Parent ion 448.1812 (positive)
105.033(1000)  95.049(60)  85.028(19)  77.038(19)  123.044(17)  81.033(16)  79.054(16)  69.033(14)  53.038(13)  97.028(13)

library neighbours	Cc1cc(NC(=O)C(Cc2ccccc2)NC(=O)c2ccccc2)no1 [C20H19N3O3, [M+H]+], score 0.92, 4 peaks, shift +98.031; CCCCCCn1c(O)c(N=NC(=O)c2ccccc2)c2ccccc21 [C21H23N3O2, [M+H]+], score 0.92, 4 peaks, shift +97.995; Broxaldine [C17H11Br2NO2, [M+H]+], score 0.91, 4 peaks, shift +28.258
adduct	[M+NH4]+
neutral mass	430.1475
formula	C19H26O11
fragments	105.033 C7H5O+, 95.049 C6H7O+
class	Organooxygen compounds / Carbohydrates and carbohydrate conjugates
smiles	O=C(OCC1OC(OC2COC(CO)C(O)C2O)C(O)C(O)C1O)c1ccccc1
instrument	Orbitrap ID-X
collision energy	NCE 60
